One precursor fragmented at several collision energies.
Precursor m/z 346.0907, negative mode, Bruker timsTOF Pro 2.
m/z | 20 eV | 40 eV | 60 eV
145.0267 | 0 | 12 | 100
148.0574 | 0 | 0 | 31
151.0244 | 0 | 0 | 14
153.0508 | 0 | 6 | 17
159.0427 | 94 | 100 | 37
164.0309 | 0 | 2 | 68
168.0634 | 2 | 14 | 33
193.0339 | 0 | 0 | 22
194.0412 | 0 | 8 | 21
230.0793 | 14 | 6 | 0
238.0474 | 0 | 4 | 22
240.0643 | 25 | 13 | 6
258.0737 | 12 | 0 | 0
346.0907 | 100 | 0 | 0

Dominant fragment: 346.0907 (C15H15F3NO5-) at low energy, 145.0267 (C7H4F3-) at high energy.
Which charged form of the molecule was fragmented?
[M-H]-
Assign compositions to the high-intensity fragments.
240.0643 C12H9F3NO-, 230.0793 C11H11F3NO-, 168.0634 C9H8F2N-, 164.0309 C9H4F2N-, 159.0427 C8H6F3-, 151.0244 C8H3F2N-, 145.0267 C7H4F3-
Which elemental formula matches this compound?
C15H16F3NO5
Structure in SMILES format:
FC(F)(F)c1ccc(CN(CC(=O)O)C(=O)C2COCCO2)cc1
